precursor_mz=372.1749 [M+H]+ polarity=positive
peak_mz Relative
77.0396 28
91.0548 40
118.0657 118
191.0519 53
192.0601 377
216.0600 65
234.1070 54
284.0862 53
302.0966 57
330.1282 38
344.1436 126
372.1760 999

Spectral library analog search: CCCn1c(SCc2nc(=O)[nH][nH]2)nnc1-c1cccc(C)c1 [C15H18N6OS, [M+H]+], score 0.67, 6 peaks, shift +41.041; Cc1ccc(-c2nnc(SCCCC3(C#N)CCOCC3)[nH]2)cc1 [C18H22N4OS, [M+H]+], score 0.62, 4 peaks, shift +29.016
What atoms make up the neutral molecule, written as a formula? C20H25N3O2S
Fragment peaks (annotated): 344.1436 C18H22N3O2S+, 330.1282 C17H20N3O2S+, 302.0966 C15H16N3O2S+, 284.0862 C15H14N3OS+, 234.1070 C12H16N3S+, 216.0600 C11H10N3S+, 192.0601 C9H10N3S+, 91.0548 C7H7+
Which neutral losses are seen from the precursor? C2H4 (ethylene) to 344.1436, C3H6 (propene) to 330.1282
SMILES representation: Cc1cccc(-c2nnc(SCC3CC4(CCC4)C(=O)O3)n2CCC)c1
MS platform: Bruker timsTOF Pro 2
Which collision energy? 20/40/60 eV combined
Collision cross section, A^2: 186.5
